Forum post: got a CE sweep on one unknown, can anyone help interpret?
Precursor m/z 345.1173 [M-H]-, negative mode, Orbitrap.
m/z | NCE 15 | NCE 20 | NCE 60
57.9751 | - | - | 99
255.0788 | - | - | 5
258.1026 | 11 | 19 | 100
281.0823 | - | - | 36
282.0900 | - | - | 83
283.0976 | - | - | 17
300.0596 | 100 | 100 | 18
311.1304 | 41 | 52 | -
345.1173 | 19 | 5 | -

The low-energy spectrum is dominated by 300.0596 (C18H10N3S-), the high-energy spectrum by 258.1026 (C17H12N3-).
Note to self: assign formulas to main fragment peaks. 300.0596 C18H10N3S-, 258.1026 C17H12N3-, 57.9751 CNS-. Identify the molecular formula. C20H18N4S. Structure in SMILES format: CCNC(=S)Nc1ccc(-c2nccc3c2[nH]c2ccccc23)cc1.
